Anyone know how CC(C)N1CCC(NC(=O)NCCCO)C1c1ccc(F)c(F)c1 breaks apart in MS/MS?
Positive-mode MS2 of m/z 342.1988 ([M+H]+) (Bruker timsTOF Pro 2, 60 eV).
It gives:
**medium** 109.045
**tall** 127.036; 133.045; 145.045; 153.050; 164.042; 165.051; 182.078
CCS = 182.7
